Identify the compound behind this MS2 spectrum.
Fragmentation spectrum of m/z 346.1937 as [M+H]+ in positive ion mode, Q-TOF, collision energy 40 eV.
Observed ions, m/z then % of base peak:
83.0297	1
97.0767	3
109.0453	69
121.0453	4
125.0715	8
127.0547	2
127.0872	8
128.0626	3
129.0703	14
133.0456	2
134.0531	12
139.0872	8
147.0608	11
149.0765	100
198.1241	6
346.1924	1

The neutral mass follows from [M+H]+ as 346.1937 - 1.0073 = 345.1864 Da.
With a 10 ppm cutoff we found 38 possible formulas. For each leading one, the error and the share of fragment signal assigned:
C16H25F2N3O3 +0.1 ppm, 89%
C19H24FN3O2 +3.4 ppm, 100%
C16H28FN3O2S -6.4 ppm, 89%
C14H22F3N7 -7.1 ppm, 87%
C12H21F2N9O +7.9 ppm, 97%
Best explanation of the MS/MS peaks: C19H24FN3O2 (+3.4 ppm, RDBE 9).
Main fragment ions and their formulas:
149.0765 C10H10F+, loss of C9H15N3O2
147.0608 C10H8F+, loss of C9H17N3O2
134.0531 C9H7F+, loss of C10H18N3O2
129.0703 C10H9+, loss of C9H16FN3O2
127.0872 C6H11N2O+, loss of C13H14FNO
125.0715 C6H9N2O+, loss of C13H16FNO
109.0453 C7H6F+, loss of C12H19N3O2; fluorobenzyl
These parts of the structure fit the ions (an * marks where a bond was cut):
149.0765 *C(c1ccc(F)cc1)C1CC1
147.0608 *C(c1ccc(F)cc1)C1CC1
129.0703 *c1ccc(C(*)C2CC2)cc1
127.0872 *Oc1c(C)nn(C)c1C
Solution: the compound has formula C19H24FN3O2 and SMILES Cc1nn(C)c(C)c1OCC(=O)N(C)C(c1ccc(F)cc1)C1CC1.
